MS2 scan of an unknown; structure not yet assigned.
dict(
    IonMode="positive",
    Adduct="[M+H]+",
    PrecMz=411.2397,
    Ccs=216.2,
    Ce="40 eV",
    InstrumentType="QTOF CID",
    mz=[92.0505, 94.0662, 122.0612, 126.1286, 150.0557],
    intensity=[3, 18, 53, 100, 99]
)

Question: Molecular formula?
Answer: C23H30N4O3
Question: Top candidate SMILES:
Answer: Cc1ccn(CC(=O)Nc2ccc(NC(=O)CN3CCCCCCC3)cc2)c(=O)c1
